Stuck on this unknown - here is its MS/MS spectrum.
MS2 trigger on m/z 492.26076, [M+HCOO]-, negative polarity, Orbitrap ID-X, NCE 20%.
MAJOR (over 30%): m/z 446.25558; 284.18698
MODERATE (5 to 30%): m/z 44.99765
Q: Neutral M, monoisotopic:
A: 447.2634
Q: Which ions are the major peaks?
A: 446.25558 C26H32N5O2-
Q: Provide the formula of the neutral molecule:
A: C26H33N5O2
Q: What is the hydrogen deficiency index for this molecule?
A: 13
Q: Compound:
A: 1-[3'-(CYCLOPENTYLAMINO)-1'H-SPIRO[PIPERIDINE-4,2'-PYRIDO[2,3-B]PYRAZIN]-1-YL]-2-(4-ETHOXYPHENYL)ETHAN-1-ONE
Q: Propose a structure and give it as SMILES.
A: CCOc1ccc(CC(=O)N2CCC3(CC2)Nc2cccnc2N=C3NC2CCCC2)cc1
